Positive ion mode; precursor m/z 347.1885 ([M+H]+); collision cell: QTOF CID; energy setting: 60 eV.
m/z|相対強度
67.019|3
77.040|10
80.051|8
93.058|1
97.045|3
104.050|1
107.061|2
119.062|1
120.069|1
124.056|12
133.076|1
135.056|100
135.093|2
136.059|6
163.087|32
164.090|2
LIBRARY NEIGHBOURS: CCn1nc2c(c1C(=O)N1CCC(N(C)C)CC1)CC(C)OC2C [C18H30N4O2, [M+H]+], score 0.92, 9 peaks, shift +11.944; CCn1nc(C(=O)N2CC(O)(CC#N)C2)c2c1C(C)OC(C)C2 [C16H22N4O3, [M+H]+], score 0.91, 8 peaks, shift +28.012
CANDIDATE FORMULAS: C18H23FN4O2 (+2.1 ppm), C13H26N6O3S (+7.3 ppm), C13H21F3N8 (-8.4 ppm), C14H19FN10 (+9.8 ppm); 46 CHNOPSFCl formulas within 10 ppm
FORMULA: C18H23FN4O2
SMILES: c1(C)ccnc(CNC(=O)c2c3c(nn2CC)C(C)OC(C)C3)c1F
